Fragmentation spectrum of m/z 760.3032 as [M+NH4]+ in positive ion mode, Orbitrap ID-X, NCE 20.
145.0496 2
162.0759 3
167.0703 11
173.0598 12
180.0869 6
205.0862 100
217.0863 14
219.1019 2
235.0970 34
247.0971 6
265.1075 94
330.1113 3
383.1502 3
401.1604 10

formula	C34H46O18
smiles	COc1cc(C2OCC3C(c4cc(OC)c(OC5OC(CO)C(O)C(O)C5O)c(OC)c4)OCC23)cc(OC)c1OC1OC(CO)C(O)C(O)C1O
name	Liriodendrin
reported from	Eleutherococcus senticosus, Viscum album, Kalopanax septemlobus and others
